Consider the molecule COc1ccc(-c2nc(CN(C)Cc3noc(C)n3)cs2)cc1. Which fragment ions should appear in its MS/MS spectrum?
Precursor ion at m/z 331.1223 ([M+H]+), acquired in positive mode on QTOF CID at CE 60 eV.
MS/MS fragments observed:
204.0488 <6%>(C11H10NOS+) 189.0254 <2%> 177.0374 <3%> 162.0140 <4%>
161.0294 <2%>(C9H7NS+) 134.0605 <100%> 134.0190 <6%> 119.0370 <11%>
91.0418 <5%> 70.9953 <12%>
Collision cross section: 175.8
